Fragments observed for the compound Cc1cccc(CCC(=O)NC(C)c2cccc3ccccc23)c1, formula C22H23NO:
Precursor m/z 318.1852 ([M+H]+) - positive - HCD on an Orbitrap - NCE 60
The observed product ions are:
155.0854   999 C12H11+, 153.0698   186 C12H9+, 119.0853   109 C9H11+, 154.0776   74 C12H10+, 44.0493   64 C2H6N+, 105.0696   48 C8H9+, 129.0696   43 C10H9+, 115.0540   35 C9H7+
